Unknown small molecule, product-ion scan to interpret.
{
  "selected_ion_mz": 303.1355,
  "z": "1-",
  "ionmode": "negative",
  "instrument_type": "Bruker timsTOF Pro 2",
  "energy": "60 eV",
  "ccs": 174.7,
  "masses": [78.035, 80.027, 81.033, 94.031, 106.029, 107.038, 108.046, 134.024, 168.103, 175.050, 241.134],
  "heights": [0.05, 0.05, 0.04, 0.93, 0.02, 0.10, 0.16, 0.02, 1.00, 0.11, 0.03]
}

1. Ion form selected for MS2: [M-H]-
2. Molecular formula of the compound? C16H20N2O4
3. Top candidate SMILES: O=C(O)C1CC2CCCCC2N1C(=O)Cn1ccccc1=O
